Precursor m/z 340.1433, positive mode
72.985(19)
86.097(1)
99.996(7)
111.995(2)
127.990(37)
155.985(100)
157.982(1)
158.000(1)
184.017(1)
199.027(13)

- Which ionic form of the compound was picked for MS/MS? [M+H]+
- Which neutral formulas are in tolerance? C16H22ClN3O3 (+3.1 ppm), C12H26N3O4PS (-6.3 ppm), C14H26FNO3S2 (+6.5 ppm); 51 CHNOPSFCl formulas within 10 ppm
- What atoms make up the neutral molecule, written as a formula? C16H22ClN3O3
- Unsaturation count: 7
- Assigned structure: CCOc1ncc(C(=O)N2CCNC(=O)C2CC(C)C)cc1Cl
- Best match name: 4-(5-chloro-6-ethoxypyridine-3-carbonyl)-3-(2-methylpropyl)piperazin-2-one
- Which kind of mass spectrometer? Bruker timsTOF Pro 2
- Energy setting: 60 eV
- Collision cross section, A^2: 183.2
